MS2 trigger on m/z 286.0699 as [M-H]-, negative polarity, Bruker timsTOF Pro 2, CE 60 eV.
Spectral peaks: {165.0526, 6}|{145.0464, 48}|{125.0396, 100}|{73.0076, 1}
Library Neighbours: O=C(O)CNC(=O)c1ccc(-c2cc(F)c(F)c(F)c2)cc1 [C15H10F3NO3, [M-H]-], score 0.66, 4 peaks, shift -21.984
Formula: C13H12F3NO3
Fragments: 165.0526 C10H7F2-
Smiles: CN1C(=O)CC(C(=O)O)C1c1ccc(C(F)(F)F)cc1
